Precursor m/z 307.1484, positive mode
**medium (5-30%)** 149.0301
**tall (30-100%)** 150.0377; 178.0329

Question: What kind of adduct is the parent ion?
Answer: [M+H]+
Question: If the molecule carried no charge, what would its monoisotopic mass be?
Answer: 306.1402
Question: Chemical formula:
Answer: C16H22N2O2S
Question: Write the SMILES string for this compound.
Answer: COC1(C)CCN(Cc2ccc3c(c2)sc(=O)n3C)CC1
Question: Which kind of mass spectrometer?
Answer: Bruker timsTOF Pro 2
Question: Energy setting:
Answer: 40 eV
Question: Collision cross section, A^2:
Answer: 178.7
